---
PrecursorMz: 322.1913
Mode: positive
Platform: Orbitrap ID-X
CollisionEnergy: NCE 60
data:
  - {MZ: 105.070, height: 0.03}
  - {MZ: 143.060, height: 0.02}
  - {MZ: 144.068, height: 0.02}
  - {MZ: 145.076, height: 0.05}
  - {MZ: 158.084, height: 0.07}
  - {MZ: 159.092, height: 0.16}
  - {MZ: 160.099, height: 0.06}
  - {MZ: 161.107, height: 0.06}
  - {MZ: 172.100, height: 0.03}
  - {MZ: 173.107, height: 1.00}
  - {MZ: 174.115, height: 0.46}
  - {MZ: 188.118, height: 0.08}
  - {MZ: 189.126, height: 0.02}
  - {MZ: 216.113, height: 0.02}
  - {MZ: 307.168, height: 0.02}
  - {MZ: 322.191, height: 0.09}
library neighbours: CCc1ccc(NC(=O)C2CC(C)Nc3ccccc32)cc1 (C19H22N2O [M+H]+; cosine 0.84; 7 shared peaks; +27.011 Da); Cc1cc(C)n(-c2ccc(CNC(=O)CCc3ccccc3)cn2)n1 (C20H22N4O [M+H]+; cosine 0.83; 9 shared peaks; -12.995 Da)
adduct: [M+H]+
candidate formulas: C12H24F5N3O (+0.2 ppm), C20H23N3O (-0.3 ppm), C10H21F2N9O (+1.0 ppm), C12H25ClFN7 (-1.2 ppm), C15H23F4N3 (+3.8 ppm); 8 CHNOPSFCl formulas within 5 ppm
formula: C20H23N3O
fragments: 174.115 C11H14N2+, 173.107 C11H13N2+, 159.092 C10H11N2+
groups: amide; benzene ring; imidazole
smiles: CCc1nc2cc(CNC(=O)Cc3ccccc3C)ccc2n1C
name: N-[(2-ETHYL-1-METHYL-1H-1,3-BENZODIAZOL-5-YL)METHYL]-2-(2-METHYLPHENYL)ACETAMIDE
